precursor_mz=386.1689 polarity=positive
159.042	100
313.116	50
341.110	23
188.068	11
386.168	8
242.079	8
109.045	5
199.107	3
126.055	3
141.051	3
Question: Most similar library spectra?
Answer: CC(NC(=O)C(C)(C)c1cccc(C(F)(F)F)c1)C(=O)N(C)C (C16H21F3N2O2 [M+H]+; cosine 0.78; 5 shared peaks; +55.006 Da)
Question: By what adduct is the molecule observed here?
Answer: [M+H]+
Question: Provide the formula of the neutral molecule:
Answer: C18H22F3N3O3
Question: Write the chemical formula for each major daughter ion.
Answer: 341.110 C16H16F3N2O3+, 313.116 C15H16F3N2O2+, 159.042 C8H6F3+
Question: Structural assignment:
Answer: CC(NC(=O)C1CC(=O)N(Cc2cccc(C(F)(F)F)c2)C1)C(=O)N(C)C
Question: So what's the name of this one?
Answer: N,N-dimethyl-2-[(5-oxo-1-{[3-(trifluoromethyl)phenyl]methyl}pyrrolidin-3-yl)formamido]propanamide
Question: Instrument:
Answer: Bruker timsTOF Pro 2
Question: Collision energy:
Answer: 20/40/60 eV combined
Question: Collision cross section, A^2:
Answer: 178.7
